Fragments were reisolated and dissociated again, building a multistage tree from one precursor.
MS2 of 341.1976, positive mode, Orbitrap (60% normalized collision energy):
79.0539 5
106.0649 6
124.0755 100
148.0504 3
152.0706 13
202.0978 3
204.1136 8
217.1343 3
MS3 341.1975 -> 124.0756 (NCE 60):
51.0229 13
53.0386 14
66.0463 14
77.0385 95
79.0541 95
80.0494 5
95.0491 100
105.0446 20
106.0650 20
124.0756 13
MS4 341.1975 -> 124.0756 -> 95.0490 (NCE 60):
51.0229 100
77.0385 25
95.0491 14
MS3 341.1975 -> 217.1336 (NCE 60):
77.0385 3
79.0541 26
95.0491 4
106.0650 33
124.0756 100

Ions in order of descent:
C19H25N4O2+ -(C6H8N2O)-> C13H17N2O+
How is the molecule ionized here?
[M+H]+
Candidate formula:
C19H24N4O2
Can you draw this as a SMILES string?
Cc1cnc(C(=O)N2CCCCC2c2nnc(C3CCC3)o2)c(C)c1
